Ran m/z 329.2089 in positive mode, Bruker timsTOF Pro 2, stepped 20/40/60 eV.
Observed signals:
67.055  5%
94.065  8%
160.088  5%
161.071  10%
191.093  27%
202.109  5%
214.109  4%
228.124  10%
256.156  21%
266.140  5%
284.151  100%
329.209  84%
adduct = [M+H]+
formula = C17H24N6O
smiles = CCNC(=O)C1CCCN(c2ccc(-n3nc(C)cc3C)nn2)C1
